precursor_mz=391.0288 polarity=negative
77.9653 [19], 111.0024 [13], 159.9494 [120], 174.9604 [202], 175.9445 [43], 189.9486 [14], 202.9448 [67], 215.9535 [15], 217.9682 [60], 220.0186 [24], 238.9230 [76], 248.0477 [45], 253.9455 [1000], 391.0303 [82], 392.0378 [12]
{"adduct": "[M-H]-", "neutral_mass": "392.0364", "candidate_formulas": "C11H17ClO13 (+0.8 ppm), C15H18Cl2N2O4S (-0.9 ppm), C22H14ClO3P (-2.1 ppm), C12H16Cl2F6O3 (-5.1 ppm); 226 CHNOPSFCl formulas within 10 ppm", "formula": "C15H18Cl2N2O4S", "name": "2,3-dichloro-N-(2-cyclopropyl-6-oxopiperidin-3-yl)-4-methoxybenzene-1-sulfonamide", "smiles": "COc1ccc(S(=O)(=O)NC2CCC(=O)NC2C2CC2)c(Cl)c1Cl", "instrument": "Bruker timsTOF Pro 2", "collision_energy": "40 eV", "ccs": "261.8"}
